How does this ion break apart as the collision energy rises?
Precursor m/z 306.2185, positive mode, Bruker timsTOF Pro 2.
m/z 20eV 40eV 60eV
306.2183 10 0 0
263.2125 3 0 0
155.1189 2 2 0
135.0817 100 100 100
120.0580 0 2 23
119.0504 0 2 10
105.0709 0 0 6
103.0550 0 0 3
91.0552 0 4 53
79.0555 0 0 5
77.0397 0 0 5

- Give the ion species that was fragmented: [M+H]+
- Main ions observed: 135.0817 C9H11O+, 91.0552 C7H7+
- Deduce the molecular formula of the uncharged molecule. C17H27N3O2
- Name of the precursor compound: 3-[(dimethylamino)methyl]-N-[(4-methoxy-3-methylphenyl)methyl]pyrrolidine-1-carboxamide
- Structure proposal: COc1ccc(CNC(=O)N2CCC(CN(C)C)C2)cc1C
